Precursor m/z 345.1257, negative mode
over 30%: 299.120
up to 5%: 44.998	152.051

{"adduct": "[M+HCOO]-", "formula": "C17H17FN2O2", "precursor_ion": "C18H18FN2O4-", "fragments": "299.120 C17H16FN2O2-", "rdbe": "10", "smiles": "CC(NC(=O)CNC(=O)c1cccc(F)c1)c1ccccc1", "instrument": "Orbitrap ID-X", "collision_energy": "NCE 20%"}
